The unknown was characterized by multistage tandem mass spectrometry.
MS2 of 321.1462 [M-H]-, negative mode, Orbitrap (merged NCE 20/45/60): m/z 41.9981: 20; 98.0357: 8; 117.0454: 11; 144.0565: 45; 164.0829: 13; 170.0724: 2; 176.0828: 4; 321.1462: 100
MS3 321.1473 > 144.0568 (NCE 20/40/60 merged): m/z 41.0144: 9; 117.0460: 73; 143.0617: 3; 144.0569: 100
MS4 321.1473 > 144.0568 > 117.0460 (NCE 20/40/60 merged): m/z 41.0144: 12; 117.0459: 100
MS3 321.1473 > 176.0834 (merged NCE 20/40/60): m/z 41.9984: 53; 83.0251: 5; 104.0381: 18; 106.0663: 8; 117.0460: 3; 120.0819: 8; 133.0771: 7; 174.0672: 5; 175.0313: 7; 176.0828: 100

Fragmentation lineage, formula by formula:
C17H17N6O- -(C9H11N3O)-> C8H6N3- -(CHN)-> C7H5N2-
C17H17N6O- -(C8H7N3)-> C9H10N3O-
Q: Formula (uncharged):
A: C17H18N6O
Q: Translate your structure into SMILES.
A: n1cnc(N2CCC(C3CC3)C2c2n[nH]c(=O)[nH]2)c2ccccc12
